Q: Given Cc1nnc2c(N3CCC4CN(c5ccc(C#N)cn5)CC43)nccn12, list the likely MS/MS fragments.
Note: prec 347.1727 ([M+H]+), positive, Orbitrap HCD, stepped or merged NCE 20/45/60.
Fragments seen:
(67.054 3.5) "C5H7+";
(79.054 7.6) "C6H7+";
(82.040 2.5);
(109.051 4.4);
(120.056 3.8) "C6H6N3+";
(121.051 5.4) "C5H5N4+";
(132.056 9.3) "C7H6N3+";
(135.066 7.9) "C6H7N4+";
(150.077 7.4) "C6H8N5+";
(162.077 6.2) "C7H8N5+";
(170.071 7.7) "C10H8N3+";
(187.098 6.9) "C10H11N4+";
(198.103 33.1) "C12H12N3+";
(216.125 3.4) "C11H14N5+";
(228.125 20.9) "C12H14N5+";
(347.173 100.0) "C18H19N8+"
